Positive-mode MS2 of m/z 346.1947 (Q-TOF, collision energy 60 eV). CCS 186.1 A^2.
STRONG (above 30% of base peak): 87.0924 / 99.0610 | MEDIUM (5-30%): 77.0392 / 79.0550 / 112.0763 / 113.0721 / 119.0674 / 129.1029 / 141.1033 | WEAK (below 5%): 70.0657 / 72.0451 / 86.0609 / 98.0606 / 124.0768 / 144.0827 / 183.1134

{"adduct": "[M+H]+", "formula": "C16H25F2N3O3", "smiles": "CC(=O)N1CCN(C(=O)CCNC(=O)C2CCC(F)(F)CC2)CC1"}
